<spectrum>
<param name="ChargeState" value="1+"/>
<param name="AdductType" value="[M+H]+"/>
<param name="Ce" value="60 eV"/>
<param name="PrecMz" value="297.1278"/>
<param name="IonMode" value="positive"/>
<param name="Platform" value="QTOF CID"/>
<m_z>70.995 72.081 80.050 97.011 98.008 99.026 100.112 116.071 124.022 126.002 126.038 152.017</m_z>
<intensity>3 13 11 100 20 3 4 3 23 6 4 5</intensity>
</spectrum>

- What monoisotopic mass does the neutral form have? 296.1195
- For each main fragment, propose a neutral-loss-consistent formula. 126.002 C5H4NOS+; 124.022 C6H6NS+; 98.008 C4H4NS+; 80.050 C5H6N+; 72.081 C4H10N+
- Formula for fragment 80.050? C5H6N+
- Loss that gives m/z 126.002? C9H17NO2
- Which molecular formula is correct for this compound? C14H20N2O3S
- Top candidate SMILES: CCOC(=O)C(C)(C)N(C)C(=O)c1scnc1C1CC1
